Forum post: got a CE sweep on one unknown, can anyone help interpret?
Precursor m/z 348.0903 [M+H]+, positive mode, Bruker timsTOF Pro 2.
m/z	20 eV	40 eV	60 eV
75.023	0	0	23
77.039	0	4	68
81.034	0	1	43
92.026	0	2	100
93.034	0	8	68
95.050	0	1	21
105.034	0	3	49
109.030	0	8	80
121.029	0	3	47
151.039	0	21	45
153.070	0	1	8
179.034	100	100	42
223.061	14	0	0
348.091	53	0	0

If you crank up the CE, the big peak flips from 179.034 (C9H7O4+) to 92.026 (C6H4O+).
{"formula": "C17H17NO5S", "smiles": "O=C(O)COc1cccc(C(=O)N2CCOC(c3ccsc3)C2)c1"}
